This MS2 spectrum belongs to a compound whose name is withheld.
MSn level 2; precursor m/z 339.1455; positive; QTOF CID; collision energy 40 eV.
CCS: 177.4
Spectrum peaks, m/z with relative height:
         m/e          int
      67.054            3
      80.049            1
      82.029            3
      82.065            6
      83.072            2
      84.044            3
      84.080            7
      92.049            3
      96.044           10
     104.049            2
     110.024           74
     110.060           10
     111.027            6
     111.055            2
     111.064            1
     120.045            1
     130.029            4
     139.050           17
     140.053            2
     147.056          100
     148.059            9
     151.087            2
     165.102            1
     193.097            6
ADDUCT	[M+H]+
NEUTRAL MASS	338.1379
PRECURSOR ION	C18H19N4O3+
FRAGMENTS	147.056 C8H7N2O+, 139.050 C6H7N2O2+, 110.060 C6H8NO+, 110.024 C5H4NO2+, 96.044 C5H6NO+
DIAGNOSTIC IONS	84.080 = tetrahydropyridinium (piperidine type)
FORMULA	C18H18N4O3
RDBE	12
GROUPS	amide, benzene ring, piperidine, pyrimidine
SMILES	c1(C(=O)N2CCC(n3cnc4ccccc4c3=O)CC2)cc(C)on1
NAME	3-[1-(5-methyl-1,2-oxazole-3-carbonyl)piperidin-4-yl]-3,4-dihydroquinazolin-4-one
